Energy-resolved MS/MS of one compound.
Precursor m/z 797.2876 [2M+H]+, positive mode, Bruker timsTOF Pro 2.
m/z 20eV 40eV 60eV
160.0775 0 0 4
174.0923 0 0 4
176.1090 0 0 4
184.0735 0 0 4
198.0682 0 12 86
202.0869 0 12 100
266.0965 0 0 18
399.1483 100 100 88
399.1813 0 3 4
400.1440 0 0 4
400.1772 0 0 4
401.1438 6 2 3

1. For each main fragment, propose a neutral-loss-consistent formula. 202.0869 C12H12NO2+, 198.0682 C10H13ClNO+
2. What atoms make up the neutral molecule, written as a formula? C22H23ClN2O3
3. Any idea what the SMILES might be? O=C1Cc2cc(CCCC(=O)N3CCC(Oc4cccc(Cl)c4)C3)ccc2N1
